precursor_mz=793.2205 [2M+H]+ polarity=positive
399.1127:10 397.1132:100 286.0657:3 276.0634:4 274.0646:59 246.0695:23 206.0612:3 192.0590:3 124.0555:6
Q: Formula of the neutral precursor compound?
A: C20H17FN4O2S
Q: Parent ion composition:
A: C40H35F2N8O4S2+
Q: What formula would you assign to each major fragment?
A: 397.1132 C20H18FN4O2S+; 274.0646 C13H12N3O2S+; 246.0695 C12H12N3OS+
Q: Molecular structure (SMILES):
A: O=C(Nc1nnc(Cc2ccccc2)s1)C1CC(=O)N(c2ccccc2F)C1
Q: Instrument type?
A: Bruker timsTOF Pro 2
Q: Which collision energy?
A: stepped 20/40/60 eV
Q: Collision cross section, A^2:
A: 279.4
